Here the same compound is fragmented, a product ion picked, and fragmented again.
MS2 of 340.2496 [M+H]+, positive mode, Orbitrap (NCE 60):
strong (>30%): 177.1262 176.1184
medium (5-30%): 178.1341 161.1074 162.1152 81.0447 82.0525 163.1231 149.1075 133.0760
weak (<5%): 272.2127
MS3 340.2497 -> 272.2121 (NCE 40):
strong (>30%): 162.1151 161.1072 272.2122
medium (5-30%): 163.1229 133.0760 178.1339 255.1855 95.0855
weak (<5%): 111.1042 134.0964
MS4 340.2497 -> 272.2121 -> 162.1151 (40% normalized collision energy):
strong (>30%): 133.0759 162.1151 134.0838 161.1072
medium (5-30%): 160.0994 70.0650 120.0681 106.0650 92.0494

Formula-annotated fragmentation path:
C20H30N5+ -(C3H4N2)-> C17H26N3+ -(C7H12N)-> C10H14N2+
- Composition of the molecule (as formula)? C20H29N5
- Connectivity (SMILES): c1cc(CNC(c2ncc[nH]2)C2CCCCC2)cc(N2CCCC2)n1
